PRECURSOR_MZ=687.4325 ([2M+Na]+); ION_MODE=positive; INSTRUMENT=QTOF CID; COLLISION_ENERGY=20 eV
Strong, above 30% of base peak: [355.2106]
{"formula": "C18H28N4O2", "fragments": "355.2106 C18H28N4NaO2+"}
